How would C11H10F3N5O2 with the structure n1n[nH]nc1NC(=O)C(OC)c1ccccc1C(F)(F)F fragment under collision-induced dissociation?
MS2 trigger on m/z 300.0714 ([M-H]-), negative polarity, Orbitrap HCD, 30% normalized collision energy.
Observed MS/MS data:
# Major
257.0544
# Moderate
110.0105 [C2N5O-] 174.0296 189.0531 [C9H8F3O-]
# Minor
300.0718 [C11H9F3N5O2-]
